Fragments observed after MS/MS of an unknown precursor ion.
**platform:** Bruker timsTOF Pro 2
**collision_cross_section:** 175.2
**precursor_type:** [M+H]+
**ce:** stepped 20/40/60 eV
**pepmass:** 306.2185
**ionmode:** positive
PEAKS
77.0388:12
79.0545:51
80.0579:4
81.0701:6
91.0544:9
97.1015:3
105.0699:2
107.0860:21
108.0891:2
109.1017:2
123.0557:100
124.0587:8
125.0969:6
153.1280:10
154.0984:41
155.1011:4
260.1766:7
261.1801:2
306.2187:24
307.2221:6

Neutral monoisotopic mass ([M+H]+): 306.2185 - 1.0073 = 305.2112 Da
10 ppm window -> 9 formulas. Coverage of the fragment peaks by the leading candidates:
C10H27N9S +0.7 ppm, 28%
C14H28FN3O3 -0.8 ppm, 9%
C17H27N3O2 +2.9 ppm, 91%
C10H24FN9O +8.0 ppm, 50%
C12H25F2N7 -8.9 ppm, 28%
Most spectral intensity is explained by C17H27N3O2; it sits at +2.9 ppm with RDBE 6.
Fragments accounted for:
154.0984 C7H12N3O+, loss of C10H16O
153.1280 C10H17O+, loss of C7H11N3O
123.0557 C6H7N2O+, loss of C11H21NO
107.0860 C8H11+, loss of C9H17N3O2
91.0544 C7H7+, loss of C10H21N3O2
79.0545 C6H7+, loss of C11H21N3O2
77.0388 C6H5+, loss of C11H23N3O2
Substructures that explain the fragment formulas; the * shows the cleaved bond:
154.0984 *N(C)C(=O)c1cc(C)n(C)n1
153.1280 *C1CC(OCC)C12CCCC2
123.0557 *C(=O)c1cc(C)n(C)n1
107.0860 *C1CC(*)C12CCCC2
These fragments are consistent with N-{3-ethoxyspiro[3.4]octan-1-yl}-N,1,5-trimethyl-1H-pyrazole-3-carboxamide, C17H27N3O2 (CCOC1CC(N(C)C(=O)c2cc(C)n(C)n2)C12CCCC2).
Stereochemical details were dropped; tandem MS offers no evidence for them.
